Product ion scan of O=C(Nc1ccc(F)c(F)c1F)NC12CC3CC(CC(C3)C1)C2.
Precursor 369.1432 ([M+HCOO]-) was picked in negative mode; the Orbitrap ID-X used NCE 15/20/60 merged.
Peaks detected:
-----
> 44.9977: 105
> 106.0094: 26
> 146.0218: 919
> 323.1360: 999
> 369.1416: 22
-----
